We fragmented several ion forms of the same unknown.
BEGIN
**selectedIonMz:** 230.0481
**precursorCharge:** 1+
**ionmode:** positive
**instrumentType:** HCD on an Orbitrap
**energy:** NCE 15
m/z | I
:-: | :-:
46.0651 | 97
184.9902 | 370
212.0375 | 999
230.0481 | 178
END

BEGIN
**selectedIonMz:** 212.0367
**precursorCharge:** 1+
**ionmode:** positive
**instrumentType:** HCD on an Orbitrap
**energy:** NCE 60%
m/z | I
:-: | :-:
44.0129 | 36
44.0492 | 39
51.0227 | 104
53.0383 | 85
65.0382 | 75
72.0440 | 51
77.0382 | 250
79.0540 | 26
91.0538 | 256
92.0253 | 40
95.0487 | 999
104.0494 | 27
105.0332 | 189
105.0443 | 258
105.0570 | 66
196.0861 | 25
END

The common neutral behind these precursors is 229.0408 from 230.0481 as [M+H]+; 229.0400 from 212.0367 as [M+H-H2O]+.
{"formula": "C9H11NO4S", "fragments": "from the [M+H]+ precursor, 212.0375 C9H10NO3S+, 184.9902 C7H5O4S+, 46.0651 C2H8N+", "smiles": "CN(C)S(=O)(=O)c1ccccc1C(=O)O"}
